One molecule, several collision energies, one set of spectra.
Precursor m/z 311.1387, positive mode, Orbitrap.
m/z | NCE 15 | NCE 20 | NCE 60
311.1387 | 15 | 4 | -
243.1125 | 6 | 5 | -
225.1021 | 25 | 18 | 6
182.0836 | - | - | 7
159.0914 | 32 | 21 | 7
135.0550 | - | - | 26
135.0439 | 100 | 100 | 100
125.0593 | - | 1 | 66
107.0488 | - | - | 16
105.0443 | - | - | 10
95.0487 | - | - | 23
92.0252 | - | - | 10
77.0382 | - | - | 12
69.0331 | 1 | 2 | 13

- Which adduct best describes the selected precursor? [M+H]+
- MS2 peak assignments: 225.1021 C14H13N2O+, 159.0914 C10H11N2+, 135.0550 C7H7N2O+, 135.0439 C8H7O2+, 107.0488 C7H7O+, 105.0443 C6H5N2+, 95.0487 C6H7O+, 77.0382 C6H5+
- Which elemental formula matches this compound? C18H18N2O3
- What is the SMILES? COc1cccc(C(=O)N2c3ccccc3NC(=O)CC2C)c1
